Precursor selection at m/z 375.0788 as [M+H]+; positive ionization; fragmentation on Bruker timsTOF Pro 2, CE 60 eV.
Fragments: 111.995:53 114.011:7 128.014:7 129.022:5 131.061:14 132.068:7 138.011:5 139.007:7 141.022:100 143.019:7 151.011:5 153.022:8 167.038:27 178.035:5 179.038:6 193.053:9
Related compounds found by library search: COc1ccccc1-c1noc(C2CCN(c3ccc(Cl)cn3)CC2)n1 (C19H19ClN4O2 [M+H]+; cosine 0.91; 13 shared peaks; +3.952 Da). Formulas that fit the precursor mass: C9H14F4N8S2 (-1.0 ppm), C18H16Cl2N4O (+3.8 ppm), C14H18ClF3O6 (-7.7 ppm); 173 CHNOPSFCl formulas within 10 ppm. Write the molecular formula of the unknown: C18H16Cl2N4O. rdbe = 12. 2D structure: Clc1ccc(N2CCC(c3nc(-c4ccccc4Cl)no3)CC2)nc1.
